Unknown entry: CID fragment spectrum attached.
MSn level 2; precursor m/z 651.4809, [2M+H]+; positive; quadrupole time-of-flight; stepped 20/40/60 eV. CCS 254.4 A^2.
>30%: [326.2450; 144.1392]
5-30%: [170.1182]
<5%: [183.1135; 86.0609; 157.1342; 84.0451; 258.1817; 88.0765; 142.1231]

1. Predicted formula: C17H31N3O3
2. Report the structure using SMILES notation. CCCN1CC(CNC(=O)N2CCCOC(C(C)C)C2)CC1=O
